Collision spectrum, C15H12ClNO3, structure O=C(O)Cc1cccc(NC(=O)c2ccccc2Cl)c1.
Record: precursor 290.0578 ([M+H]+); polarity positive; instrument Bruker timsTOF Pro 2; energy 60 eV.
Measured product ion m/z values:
111.000,100%
138.995,54%
75.023,25%
132.045,23%
165.071,18%
77.039,18%
104.049,9%
208.075,9%
180.081,8%
74.015,7%
78.034,4%
190.067,3%
153.071,2%
152.063,2%
CCS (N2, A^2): 160.9
